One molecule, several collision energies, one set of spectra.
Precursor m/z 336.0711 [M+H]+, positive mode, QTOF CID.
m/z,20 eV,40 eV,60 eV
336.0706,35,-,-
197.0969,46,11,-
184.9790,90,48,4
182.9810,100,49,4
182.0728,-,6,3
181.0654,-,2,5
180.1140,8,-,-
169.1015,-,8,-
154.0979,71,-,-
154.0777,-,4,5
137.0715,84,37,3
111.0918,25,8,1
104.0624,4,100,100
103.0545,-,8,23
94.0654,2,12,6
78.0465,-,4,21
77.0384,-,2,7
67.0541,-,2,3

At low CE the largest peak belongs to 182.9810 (C8H8Br+); by high CE, 104.0624 (C8H8+) is largest.
{"fragments": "182.9810 C8H8Br+; 154.0979 C7H12N3O+; 137.0715 C7H9N2O+; 111.0918 C6H11N2+; 104.0624 C8H8+; 103.0545 C8H7+; 94.0654 C6H8N+; 78.0465 C6H6+", "formula": "C15H18BrN3O", "smiles": "CC(NC(=O)N1CCC(C#N)CC1)c1ccc(Br)cc1"}
